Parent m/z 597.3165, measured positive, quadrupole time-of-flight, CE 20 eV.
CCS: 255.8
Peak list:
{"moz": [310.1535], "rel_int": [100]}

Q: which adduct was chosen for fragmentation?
[2M+Na]+
From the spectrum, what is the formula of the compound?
C16H21N3O2
Exercise: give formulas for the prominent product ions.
310.1535 C16H21N3NaO2+
